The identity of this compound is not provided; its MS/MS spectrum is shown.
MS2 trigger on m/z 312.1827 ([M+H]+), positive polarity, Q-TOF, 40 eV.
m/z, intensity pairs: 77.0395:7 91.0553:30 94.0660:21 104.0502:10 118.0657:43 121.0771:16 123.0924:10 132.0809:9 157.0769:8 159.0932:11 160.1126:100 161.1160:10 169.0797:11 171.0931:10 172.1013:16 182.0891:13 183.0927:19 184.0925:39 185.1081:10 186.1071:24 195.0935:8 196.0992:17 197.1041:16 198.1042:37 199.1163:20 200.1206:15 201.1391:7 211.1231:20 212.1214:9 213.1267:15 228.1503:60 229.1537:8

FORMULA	C17H21N5O
GROUPS	aniline nitrogen, benzene ring, pyrazole
SMILES	CCCc1c(NCc2nc(C)no2)cnn1-c1ccccc1C
